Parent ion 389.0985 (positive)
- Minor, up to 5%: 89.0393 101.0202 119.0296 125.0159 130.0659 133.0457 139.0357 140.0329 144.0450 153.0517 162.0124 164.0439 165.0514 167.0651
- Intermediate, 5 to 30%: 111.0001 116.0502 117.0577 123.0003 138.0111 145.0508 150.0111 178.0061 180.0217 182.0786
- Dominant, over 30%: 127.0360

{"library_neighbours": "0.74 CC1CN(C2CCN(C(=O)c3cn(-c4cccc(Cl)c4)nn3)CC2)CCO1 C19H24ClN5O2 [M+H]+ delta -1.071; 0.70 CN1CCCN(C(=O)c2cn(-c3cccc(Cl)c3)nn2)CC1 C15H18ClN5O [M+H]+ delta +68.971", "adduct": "[M+H]+", "formula": "C19H15ClF2N4O", "smiles": "O=C(c1cn(-c2cccc(Cl)c2)nn1)N1CCC(c2c(F)cccc2F)C1", "name": "1-(3-chlorophenyl)-4-[3-(2,6-difluorophenyl)pyrrolidine-1-carbonyl]-1H-1,2,3-triazole", "instrument": "Bruker timsTOF Pro 2", "collision_energy": "60 eV", "ccs": "191.7"}
